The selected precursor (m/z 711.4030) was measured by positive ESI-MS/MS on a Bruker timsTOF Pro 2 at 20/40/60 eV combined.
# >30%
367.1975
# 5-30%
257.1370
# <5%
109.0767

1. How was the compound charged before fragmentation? [2M+Na]+
2. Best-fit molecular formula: C16H24N8O
3. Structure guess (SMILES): Cc1nn(C)c(C)c1C1C(NCc2nnnn2C2CC2)CC(=O)N1C
